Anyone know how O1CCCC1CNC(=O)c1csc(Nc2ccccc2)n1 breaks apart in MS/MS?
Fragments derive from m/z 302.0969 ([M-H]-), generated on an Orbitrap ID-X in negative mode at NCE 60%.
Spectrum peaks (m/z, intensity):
MZ:40.019 intensity:58 ion:C2H2N-
MZ:57.975 intensity:4
MZ:64.006 intensity:4
MZ:117.045 intensity:100
MZ:141.045 intensity:33
MZ:175.033 intensity:16 ion:C9H7N2S-
